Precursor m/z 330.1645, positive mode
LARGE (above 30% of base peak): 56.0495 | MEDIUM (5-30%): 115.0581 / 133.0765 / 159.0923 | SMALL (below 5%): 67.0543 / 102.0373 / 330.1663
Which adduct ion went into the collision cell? [M+H]+
If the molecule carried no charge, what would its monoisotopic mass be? 329.1562
Based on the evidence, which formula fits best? C18H23N3OS
Which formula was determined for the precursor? C18H24N3OS+
Annotated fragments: 159.0923 C10H11N2+, 133.0765 C8H9N2+, 115.0581 C6H11S+, 67.0543 C5H7+, 56.0495 C3H6N+
Groups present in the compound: amide, thioether, benzene ring, imidazole
Give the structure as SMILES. Cc1nc2ccccc2n1C1CN(C(=O)CSC2CCCC2)C1
Instrument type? Orbitrap ID-X
CE: NCE 45
